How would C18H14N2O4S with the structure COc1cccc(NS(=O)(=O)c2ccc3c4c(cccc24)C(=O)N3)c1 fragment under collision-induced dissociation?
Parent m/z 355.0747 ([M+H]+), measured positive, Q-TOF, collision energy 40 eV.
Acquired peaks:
peak, mz, RelativeIntensity, Ion
1, 94.066, 8.3, C6H8N+
2, 122.060, 4.0, C7H8NO+
3, 123.069, 24.2, C7H9NO+
4, 168.044, 44.3, C11H6NO+
5, 169.053, 100.0, 
6, 184.040, 32.2, 
CCS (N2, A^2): 271.9
